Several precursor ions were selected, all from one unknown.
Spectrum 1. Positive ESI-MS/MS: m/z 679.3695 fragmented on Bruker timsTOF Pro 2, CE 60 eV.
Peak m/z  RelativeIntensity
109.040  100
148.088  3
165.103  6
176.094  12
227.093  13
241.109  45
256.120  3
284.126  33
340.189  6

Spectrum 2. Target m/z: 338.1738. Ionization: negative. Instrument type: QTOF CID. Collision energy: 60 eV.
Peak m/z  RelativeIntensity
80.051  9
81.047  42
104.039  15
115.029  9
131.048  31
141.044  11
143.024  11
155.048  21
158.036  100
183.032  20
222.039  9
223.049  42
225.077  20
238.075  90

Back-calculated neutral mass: 339.1811 from 679.3695 as [2M+H]+, 339.1811 from 338.1738 as [M-H]-.
1. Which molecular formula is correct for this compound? C17H21N7O
2. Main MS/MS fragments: from the [M-H]- precursor, 183.032 C9H3N4O-, 81.047 C4H5N2-
3. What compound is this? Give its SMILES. Cc1cc(C(=O)Nc2cccc(-c3nnnn3C)c2)nn1C(C)(C)C
4. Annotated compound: 1-tert-butyl-5-methyl-N-[3-(1-methyl-1H-1,2,3,4-tetrazol-5-yl)phenyl]-1H-pyrazole-3-carboxamide
